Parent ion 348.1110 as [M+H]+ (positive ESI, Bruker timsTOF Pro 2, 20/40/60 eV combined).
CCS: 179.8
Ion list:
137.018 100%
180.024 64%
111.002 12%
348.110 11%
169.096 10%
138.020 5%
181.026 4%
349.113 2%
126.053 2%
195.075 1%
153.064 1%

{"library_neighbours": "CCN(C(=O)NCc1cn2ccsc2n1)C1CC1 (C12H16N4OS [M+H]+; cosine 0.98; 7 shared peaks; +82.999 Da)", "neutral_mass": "347.1028", "formula": "C13H16F3N5OS", "precursor_ion": "C13H17F3N5OS+", "groups": "tertiary amine; urea; piperazine; imidazole; thiazole; trifluoromethyl", "name": "N-({imidazo[2,1-b][1,3]thiazol-6-yl}methyl)-4-(2,2,2-trifluoroethyl)piperazine-1-carboxamide", "smiles": "O=C(NCc1cn2ccsc2n1)N1CCN(CC(F)(F)F)CC1"}
